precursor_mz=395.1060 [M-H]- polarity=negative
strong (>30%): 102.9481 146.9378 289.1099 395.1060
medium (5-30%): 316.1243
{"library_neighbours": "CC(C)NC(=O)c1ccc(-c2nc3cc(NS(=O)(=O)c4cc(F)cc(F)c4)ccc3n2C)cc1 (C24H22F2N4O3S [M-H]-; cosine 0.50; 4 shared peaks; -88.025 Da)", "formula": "C21H20N2O4S", "rdbe": "13", "smiles": "COc1cc(NS(=O)(=O)c2ccc3ccccc3c2)ccc1N1CCCC1=O", "instrument": "Orbitrap ID-X", "collision_energy": "NCE 45"}
